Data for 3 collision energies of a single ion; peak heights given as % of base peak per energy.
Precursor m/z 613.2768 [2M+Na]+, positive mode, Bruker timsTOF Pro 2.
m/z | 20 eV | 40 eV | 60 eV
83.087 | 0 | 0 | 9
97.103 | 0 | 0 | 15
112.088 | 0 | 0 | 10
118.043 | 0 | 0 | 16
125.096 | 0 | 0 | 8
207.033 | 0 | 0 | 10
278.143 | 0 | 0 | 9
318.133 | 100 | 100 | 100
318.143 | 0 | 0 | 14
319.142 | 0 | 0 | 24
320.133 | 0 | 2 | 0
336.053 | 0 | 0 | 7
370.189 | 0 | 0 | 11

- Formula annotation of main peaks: 318.133 C16H17N5NaO+
- Best-fit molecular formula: C16H17N5O
- Which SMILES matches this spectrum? CCCn1ccc2cc(NC(=O)c3nccnc3N)ccc21
